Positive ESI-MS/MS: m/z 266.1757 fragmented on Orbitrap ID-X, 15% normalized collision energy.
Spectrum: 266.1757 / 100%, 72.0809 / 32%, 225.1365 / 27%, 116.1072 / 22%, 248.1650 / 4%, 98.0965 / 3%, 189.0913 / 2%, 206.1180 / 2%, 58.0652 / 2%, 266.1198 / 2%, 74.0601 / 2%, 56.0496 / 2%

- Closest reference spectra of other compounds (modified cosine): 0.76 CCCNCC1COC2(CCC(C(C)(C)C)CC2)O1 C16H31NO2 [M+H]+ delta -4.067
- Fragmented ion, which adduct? [M+H]+
- Identify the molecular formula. C15H23NO3
- Based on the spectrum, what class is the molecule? Benzenoids / Phenol ethers
- What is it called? oxprenolol
- Deduced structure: C=CCOc1ccccc1OCC(O)CNC(C)C
